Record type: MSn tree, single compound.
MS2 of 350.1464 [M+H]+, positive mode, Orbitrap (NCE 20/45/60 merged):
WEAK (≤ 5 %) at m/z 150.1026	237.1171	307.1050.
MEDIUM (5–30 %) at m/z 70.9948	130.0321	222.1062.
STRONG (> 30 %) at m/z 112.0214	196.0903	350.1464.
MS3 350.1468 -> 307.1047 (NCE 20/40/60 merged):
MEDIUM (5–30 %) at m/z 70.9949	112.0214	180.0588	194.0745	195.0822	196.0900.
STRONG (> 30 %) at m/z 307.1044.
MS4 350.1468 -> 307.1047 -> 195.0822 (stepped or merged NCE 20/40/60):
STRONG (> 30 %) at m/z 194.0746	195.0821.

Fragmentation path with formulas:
C16H24N5S2+ -(C2H5N)-> C14H19N4S2+ -(C5H6NS)-> C9H13N3S+
Neutral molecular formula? C16H23N5S2
Top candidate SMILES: CCc1cc(N2CCN(Cc3csc(C)n3)CC2)nc(SC)n1
Exam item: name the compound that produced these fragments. 4-ethyl-6-{4-[(2-methyl-1,3-thiazol-4-yl)methyl]piperazin-1-yl}-2-(methylsulfanyl)pyrimidine
